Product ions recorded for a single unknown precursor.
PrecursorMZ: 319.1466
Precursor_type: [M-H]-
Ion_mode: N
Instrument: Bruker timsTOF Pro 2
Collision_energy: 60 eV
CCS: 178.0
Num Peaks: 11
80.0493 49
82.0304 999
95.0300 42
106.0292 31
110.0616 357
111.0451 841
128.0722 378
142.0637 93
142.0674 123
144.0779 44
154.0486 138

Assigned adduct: [M-H]-. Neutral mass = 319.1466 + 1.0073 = 320.1539 Da.
Accurate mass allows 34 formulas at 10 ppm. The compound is C17H21FN2O3 (+0.8 ppm, 8 rings plus double bonds).
Given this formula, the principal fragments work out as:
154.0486 C7H8NO3-, loss of C10H12FN
128.0722 C6H10NO2-, loss of C11H10FNO
111.0451 C6H7O2-, loss of C11H13FN2O
110.0616 C6H8NO-, loss of C11H12FNO2
82.0304 C4H4NO-, loss of C13H16FNO2
Substructure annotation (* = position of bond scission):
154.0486 *C(=O)NC1CCC(C(=O)O)C1
128.0722 *NC1CCC(C(=O)O)C1
111.0451 *C1CCC(C(=O)O)C1
Taken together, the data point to O=C(O)C1CCC(NC(=O)N2CCC(c3ccccc3F)C2)C1 (C17H21FN2O3).
